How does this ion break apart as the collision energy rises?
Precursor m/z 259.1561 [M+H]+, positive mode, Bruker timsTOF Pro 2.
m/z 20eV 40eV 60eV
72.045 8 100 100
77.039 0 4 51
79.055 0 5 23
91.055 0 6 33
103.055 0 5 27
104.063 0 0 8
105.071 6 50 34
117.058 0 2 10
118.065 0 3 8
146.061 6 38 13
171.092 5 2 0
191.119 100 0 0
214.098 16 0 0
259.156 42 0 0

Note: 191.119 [C11H15N2O+] is the top peak at low CE, replaced by 72.045 [C3H6NO+] once the energy is high.
Proposed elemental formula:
C14H18N4O
Top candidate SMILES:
c1nccn1Cc1cccc(CNC(=O)N(C)C)c1
